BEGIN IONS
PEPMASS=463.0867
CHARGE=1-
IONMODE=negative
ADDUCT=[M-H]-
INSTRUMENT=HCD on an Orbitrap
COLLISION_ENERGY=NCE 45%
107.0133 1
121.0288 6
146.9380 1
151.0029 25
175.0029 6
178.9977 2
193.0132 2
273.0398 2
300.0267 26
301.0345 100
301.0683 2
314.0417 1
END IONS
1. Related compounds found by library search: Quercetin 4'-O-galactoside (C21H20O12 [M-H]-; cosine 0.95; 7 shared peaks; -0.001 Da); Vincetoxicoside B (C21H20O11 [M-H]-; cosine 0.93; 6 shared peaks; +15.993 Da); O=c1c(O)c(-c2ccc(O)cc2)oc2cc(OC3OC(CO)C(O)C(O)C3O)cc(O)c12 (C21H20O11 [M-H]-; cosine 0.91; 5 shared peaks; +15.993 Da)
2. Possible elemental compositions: C24H18F2N4S2 (-0.3 ppm), C22H22Cl2F4O2 (+1.5 ppm), C19H19ClFN6O3P (+2.4 ppm), C21H20O12 (-3.2 ppm), C18H20F3N2O7P (-4.4 ppm); 204 CHNOPSFCl formulas within 5 ppm
3. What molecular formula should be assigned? C21H20O12
4. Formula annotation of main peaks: 301.0345 C15H9O7-, 300.0267 C15H8O7-, 151.0029 C7H3O4-
5. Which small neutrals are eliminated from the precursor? C6H10O5 (an anhydrohexose) to 301.0345
6. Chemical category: Phenylpropanoids and polyketides / Flavonoids
7. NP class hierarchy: Shikimates and Phenylpropanoids; Flavonoids; Flavonols
8. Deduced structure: O=c1c(O)c(-c2ccc(O)c(O)c2)oc2cc(OC3OC(CO)C(O)C(O)C3O)cc(O)c12
9. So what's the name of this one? Quercimeritrin
10. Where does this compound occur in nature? Salix purpurea, Salix pentandroides, Salix caprea and others
